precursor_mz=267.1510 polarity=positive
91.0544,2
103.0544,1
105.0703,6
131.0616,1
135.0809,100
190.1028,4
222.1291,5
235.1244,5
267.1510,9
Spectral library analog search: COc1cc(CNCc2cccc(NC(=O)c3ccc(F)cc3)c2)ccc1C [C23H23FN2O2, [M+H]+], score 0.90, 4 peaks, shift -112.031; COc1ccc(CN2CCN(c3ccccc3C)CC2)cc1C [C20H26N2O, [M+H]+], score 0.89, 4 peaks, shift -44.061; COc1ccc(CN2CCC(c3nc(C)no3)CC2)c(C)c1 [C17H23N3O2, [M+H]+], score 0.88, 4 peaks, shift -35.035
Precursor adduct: [M+H]+
Composition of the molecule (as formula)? C14H19FN2O2
Fragment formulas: 235.1244 C13H16FN2O+, 135.0809 C9H11O+, 105.0703 C8H9+
What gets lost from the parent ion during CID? CH4O (methanol) to 235.1244
Identify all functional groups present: amide; methoxy; tertiary amine; benzene ring; pyrrolidine
Best-matching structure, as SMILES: c1(CN2CC(F)CC2C(N)=O)ccc(COC)cc1
MS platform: Bruker timsTOF Pro 2
Collision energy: 20 eV
Collision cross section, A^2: 161.8
